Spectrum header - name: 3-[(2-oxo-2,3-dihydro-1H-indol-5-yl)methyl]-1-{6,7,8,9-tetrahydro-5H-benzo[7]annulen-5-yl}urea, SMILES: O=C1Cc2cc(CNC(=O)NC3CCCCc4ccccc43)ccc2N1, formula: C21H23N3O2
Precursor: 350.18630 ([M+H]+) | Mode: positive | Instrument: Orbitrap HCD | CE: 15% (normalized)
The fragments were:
strong (>30%): 146.05988 217.13386 145.10109 134.05986
medium (5-30%): 350.18677 73.03942 206.09259
weak (<5%): 160.11208
